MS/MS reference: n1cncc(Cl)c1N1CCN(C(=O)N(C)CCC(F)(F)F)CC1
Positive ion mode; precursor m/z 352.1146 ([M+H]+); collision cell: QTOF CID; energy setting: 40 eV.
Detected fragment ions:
[90.0356, 999];[223.1062, 811];[154.0480, 517];[225.0541, 356];[183.0441, 270];[156.0328, 254];[182.0484, 145];[129.0221, 143]
